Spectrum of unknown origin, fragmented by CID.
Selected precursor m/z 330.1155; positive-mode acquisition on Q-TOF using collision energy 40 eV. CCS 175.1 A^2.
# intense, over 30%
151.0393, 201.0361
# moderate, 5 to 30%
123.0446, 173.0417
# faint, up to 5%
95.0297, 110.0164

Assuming [M+H]+, subtracting the adduct gives 330.1155 - 1.0073 = 329.1082 Da for the neutral.
formula_candidates=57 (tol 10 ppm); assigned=C15H17F2NO5; error=+2.3 ppm; rdbe=7
Consistent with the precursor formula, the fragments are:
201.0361 C9H7F2O3+, loss of C6H11NO2
173.0417 C8H7F2O2+, loss of C7H11NO3
151.0393 C8H7O3+, loss of C7H11F2NO2
123.0446 C7H7O2+, loss of C8H11F2NO3
Annotation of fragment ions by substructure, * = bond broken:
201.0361 *C(=O)c1ccc(OC(F)F)c(OC)c1
173.0417 *c1ccc(OC(F)F)c(OC)c1
151.0393 *Oc1ccc(C(*)=O)cc1OC
123.0446 *Oc1ccc(*)cc1OC
Structure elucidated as COc1cc(C(=O)N2CCC(C(=O)O)CC2)ccc1OC(F)F; its formula is C15H17F2NO5.
